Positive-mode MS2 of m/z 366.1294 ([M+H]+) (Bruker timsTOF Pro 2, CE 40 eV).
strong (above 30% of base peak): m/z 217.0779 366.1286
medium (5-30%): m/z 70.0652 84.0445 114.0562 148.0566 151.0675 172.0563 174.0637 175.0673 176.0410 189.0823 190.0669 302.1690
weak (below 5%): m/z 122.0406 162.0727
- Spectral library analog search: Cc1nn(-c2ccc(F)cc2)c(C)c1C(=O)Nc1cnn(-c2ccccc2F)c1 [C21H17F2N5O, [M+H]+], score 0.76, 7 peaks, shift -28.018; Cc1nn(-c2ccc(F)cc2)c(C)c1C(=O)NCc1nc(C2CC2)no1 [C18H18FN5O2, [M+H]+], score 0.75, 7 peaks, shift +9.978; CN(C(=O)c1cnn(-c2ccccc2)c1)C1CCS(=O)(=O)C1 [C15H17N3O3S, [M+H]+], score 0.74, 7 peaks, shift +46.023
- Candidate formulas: C11H19F4N3O6 (+3.1 ppm), C17H20FN3O3S (+3.2 ppm), C17H15N7O3 (-4.1 ppm), C15H28NO3PS2 (-7.4 ppm); 101 CHNOPSFCl formulas within 10 ppm
- Formula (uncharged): C17H20FN3O3S
- In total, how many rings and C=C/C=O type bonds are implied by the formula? 9
- Structure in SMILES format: Cc1nn(-c2ccc(F)cc2)c(C)c1C(=O)N1CCS(=O)(=O)C(C)C1
